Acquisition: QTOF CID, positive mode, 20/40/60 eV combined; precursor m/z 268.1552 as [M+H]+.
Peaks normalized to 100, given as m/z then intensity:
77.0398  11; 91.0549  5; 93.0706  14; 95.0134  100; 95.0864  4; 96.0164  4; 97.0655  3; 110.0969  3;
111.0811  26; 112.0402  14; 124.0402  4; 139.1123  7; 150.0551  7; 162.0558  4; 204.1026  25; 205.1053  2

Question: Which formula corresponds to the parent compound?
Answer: C14H21NO4
Question: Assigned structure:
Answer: CCOC1CC(O)(CNC(=O)c2ccco2)C1(C)C
